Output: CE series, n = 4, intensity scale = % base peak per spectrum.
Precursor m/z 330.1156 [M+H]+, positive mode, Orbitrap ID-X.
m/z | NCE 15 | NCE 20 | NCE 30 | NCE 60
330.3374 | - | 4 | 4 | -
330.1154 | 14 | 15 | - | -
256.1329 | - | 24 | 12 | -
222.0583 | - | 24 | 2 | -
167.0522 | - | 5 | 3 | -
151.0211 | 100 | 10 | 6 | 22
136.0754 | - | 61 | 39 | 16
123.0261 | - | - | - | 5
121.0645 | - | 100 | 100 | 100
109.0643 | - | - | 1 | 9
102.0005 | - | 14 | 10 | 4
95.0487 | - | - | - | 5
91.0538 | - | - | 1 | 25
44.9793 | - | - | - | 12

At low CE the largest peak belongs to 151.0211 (C8H7OS+); by high CE, 121.0645 (C8H9O+) is largest.
Question: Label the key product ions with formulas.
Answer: 256.1329 C16H18NO2+; 222.0583 C11H12NO2S+; 151.0211 C8H7OS+; 136.0754 C8H10NO+; 121.0645 C8H9O+; 102.0005 C3H4NOS+; 91.0538 C7H7+; 44.9793 CHS+
Question: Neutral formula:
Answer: C18H19NO3S
Question: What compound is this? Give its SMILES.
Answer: COc1ccc(C2SCC(=O)N2Cc2cccc(OC)c2)cc1
